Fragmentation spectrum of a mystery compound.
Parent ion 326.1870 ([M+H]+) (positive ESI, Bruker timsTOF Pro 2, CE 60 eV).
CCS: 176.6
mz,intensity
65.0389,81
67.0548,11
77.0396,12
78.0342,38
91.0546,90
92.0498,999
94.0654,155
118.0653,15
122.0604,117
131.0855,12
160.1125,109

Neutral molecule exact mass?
325.1790
Parent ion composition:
C19H24N3O2+
Determine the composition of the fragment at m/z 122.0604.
C7H8NO+
Is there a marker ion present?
91.0546 = benzyl/tropylium
Formula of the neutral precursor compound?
C19H23N3O2
Predicted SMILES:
c1(CNC(C(=O)N2CCCC2)c2ccccc2)cccnc1OC
Q: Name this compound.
2-{[(2-methoxypyridin-3-yl)methyl]amino}-2-phenyl-1-(pyrrolidin-1-yl)ethan-1-one
